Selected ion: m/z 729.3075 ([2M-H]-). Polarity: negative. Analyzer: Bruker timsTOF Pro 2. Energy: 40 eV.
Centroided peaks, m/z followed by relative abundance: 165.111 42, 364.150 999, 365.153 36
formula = C16H18F3N7
smiles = CN(C)c1n[nH]c(C2CCN(c3ccc(C(F)(F)F)c(C#N)n3)CC2)n1
name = 6-{4-[3-(dimethylamino)-1H-1,2,4-triazol-5-yl]piperidin-1-yl}-3-(trifluoromethyl)pyridine-2-carbonitrile
